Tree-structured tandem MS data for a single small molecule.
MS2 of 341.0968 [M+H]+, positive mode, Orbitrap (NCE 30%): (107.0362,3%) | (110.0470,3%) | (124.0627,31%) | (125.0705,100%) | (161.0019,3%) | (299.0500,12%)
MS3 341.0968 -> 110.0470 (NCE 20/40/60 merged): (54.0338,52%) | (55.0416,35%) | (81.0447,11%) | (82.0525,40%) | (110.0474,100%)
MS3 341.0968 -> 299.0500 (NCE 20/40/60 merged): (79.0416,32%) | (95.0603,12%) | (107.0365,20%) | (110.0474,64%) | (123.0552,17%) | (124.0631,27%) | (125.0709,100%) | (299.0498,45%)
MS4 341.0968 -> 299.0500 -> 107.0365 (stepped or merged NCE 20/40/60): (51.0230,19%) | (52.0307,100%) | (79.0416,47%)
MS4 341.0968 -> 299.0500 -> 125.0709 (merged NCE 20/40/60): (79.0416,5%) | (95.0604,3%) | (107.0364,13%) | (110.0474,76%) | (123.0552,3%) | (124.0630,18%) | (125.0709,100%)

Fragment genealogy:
C15H18FN2O4S+ -(C10H12FO3S)-> C5H6N2O+
C15H18FN2O4S+ -(C3H6)-> C12H12FN2O4S+ -(C6H7FNO3S)-> C6H5NO+
C15H18FN2O4S+ -(C3H6)-> C12H12FN2O4S+ -(C6H3FO3S)-> C6H9N2O+
1. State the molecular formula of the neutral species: C15H17FN2O4S
2. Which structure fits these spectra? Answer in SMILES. COc1ncccc1NS(=O)(=O)c1cc(F)ccc1OC(C)C
